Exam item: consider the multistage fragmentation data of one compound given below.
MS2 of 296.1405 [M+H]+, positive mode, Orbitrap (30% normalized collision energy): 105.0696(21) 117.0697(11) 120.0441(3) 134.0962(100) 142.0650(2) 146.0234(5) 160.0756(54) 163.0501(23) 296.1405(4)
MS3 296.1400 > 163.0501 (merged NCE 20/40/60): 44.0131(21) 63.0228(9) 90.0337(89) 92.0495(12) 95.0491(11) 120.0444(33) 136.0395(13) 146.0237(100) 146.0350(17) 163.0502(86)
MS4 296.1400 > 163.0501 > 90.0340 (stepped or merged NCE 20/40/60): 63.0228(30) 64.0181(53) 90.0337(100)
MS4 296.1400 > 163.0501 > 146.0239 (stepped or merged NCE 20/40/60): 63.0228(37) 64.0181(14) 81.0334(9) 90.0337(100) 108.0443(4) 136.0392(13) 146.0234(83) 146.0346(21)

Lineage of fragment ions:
C17H18N3O2+ -(C9H11N)-> C8H7N2O2+ -(C2H3NO2)-> C6H4N+
C17H18N3O2+ -(C9H11N)-> C8H7N2O2+ -(H3N)-> C8H4NO2+
1. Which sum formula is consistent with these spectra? C17H17N3O2
2. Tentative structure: NC(=O)c1ccc(NC(=O)N2CCc3ccccc3C2)cc1
